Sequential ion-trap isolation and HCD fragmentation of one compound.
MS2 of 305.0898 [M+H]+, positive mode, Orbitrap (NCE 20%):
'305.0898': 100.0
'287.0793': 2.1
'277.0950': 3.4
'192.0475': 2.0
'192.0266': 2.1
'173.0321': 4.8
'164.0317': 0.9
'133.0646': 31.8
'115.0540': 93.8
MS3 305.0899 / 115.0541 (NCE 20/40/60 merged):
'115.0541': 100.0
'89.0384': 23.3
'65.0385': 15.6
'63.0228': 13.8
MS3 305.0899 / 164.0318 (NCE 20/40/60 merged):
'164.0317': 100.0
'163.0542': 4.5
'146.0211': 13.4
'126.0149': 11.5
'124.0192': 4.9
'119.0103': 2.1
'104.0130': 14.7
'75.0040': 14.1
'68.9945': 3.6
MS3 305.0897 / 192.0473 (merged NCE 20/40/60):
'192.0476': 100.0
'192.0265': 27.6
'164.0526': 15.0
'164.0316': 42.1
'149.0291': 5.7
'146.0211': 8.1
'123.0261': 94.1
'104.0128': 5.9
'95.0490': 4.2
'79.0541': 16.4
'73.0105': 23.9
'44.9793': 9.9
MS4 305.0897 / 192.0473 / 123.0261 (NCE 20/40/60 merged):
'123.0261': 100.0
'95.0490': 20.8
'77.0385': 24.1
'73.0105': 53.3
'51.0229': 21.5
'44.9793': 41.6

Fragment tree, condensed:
C16H12F3N2O+, minus C7H5F3N2O gives C9H7+
- Formula: C16H11F3N2O
- Structure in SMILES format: FC(F)(F)c1ccc(C2=NC3c4ccccc4CC3O2)nc1
